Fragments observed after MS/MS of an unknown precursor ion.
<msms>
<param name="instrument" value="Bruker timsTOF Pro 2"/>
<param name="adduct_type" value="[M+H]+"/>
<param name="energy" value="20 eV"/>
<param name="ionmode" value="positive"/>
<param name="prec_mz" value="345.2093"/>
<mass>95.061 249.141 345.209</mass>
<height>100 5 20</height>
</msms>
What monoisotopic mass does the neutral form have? 344.2012
Formula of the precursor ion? C19H26FN4O+
Major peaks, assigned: 249.141 C14H18FN2O+; 95.061 C5H7N2+
What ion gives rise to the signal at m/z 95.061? C5H7N2+
What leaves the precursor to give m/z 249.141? C5H8N2
So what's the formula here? C19H25FN4O
How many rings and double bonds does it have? 9
Does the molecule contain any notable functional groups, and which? amide, tertiary amine, benzene ring, pyrazole, aryl fluoride
Please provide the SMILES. c1(CCC(=O)N2CCCN(Cc3cnn(C)c3)CC2)ccc(F)cc1
